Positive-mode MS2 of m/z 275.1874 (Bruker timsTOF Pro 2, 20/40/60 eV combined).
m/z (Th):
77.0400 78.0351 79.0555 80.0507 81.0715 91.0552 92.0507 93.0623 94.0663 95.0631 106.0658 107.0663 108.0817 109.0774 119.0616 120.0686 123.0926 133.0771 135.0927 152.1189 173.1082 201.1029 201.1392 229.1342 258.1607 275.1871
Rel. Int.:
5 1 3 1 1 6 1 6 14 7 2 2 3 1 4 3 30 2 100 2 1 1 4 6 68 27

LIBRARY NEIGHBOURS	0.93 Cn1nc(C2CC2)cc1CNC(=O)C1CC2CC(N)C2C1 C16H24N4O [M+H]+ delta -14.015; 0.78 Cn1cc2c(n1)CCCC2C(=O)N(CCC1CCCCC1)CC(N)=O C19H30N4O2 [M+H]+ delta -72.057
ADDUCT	[M+H]+
FORMULA	C15H22N4O
FRAGMENTS	258.1607 C15H20N3O+; 229.1342 C14H17N2O+; 135.0927 C8H11N2+; 123.0926 C7H11N2+; 94.0663 C6H8N+
NEUTRAL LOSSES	H3N (ammonia) to 258.1607
GROUPS	amide; primary amine; pyrazole
SMILES	Cn1nc(C2CC2)cc1CNC(=O)C1CC(N)C2CC12
